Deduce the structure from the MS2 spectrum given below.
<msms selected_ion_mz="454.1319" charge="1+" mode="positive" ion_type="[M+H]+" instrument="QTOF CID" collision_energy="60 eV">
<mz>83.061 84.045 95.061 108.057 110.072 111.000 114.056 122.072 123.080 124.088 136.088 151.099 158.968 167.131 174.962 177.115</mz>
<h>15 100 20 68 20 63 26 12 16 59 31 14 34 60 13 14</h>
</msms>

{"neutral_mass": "453.1238", "formula": "C19H24ClN5O4S", "groups": "amide, aniline nitrogen, sulfonamide, benzene ring, piperazine, morpholine, pyrazole", "smiles": "Cn1cc(N2CCN(C(=O)C3CN(S(=O)(=O)c4ccccc4Cl)CCO3)CC2)cn1"}
